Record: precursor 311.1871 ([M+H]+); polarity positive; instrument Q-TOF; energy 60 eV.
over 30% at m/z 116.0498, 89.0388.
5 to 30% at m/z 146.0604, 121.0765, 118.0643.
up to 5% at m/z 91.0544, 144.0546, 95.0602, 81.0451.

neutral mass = 310.1794
precursor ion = C18H23N4O+
fragments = 146.0604 C9H8NO+, 116.0498 C8H6N+, 89.0388 C7H5+
diagnostic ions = 91.0544 = benzyl/tropylium
formula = C18H22N4O
rdbe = 10
groups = methoxy, tertiary amine, nitrile, benzene ring, imidazole
smiles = COc1ccc(C#N)cc1CN(C)CC1CCc2nccn2C1
